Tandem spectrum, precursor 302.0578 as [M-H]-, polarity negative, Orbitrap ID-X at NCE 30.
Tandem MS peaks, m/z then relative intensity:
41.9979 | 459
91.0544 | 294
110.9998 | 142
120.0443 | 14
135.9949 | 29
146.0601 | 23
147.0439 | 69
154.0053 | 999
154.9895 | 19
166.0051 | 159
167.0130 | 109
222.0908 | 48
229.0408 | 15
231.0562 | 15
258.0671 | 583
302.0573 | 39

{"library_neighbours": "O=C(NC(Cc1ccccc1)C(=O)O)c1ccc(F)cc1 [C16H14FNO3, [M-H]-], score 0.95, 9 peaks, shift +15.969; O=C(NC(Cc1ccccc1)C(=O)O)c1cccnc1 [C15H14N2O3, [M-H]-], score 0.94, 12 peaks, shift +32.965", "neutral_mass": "303.0662", "candidate_formulas": "C11H15Cl2N5O (-1.0 ppm), C9H11ClFN7O2 (+1.3 ppm), C8H18ClN3O5S (-1.6 ppm), C14H16ClF2NS (-3.1 ppm), C16H14ClNO3 (-3.8 ppm); 27 CHNOPSFCl formulas within 5 ppm", "formula": "C16H14ClNO3", "groups": "carboxylic acid; amide; benzene ring; aryl chloride", "name": "2-[(4-chlorophenyl)formamido]-3-phenylpropanoic acid", "smiles": "O=C(NC(Cc1ccccc1)C(=O)O)c1ccc(Cl)cc1"}
